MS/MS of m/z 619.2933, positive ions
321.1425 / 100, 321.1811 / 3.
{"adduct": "[2M+Na]+", "formula": "C14H22N2O5", "fragments": "321.1425 C14H22N2NaO5+", "instrument": "Bruker timsTOF Pro 2", "collision_energy": "20 eV", "ccs": "237.9"}
